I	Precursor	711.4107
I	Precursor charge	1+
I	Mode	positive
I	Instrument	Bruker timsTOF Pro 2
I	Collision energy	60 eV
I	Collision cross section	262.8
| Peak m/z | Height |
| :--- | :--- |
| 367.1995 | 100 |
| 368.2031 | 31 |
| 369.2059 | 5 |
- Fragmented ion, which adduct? [2M+Na]+
- Predicted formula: C20H28N2O3
